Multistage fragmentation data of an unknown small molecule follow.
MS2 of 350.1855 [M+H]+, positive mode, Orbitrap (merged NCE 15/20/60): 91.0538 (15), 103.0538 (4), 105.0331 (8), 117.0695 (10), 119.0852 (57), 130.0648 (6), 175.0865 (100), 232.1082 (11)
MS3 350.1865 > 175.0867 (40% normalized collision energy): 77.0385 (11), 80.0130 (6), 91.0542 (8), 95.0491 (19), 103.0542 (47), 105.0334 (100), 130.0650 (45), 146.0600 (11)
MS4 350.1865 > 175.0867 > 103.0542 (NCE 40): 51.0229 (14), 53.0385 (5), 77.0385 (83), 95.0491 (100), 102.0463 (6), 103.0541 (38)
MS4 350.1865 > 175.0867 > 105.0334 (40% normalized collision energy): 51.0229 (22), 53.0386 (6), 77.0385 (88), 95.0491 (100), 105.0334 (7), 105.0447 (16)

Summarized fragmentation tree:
C21H24N3O2+ -(C11H13NO)-> C10H11N2O+ -(C2H4N2O)-> C8H7+
FORMULA: C21H23N3O2
SMILES: Cc1ccc(C(C)N(C)C(=O)NCc2cc(-c3ccccc3)on2)cc1
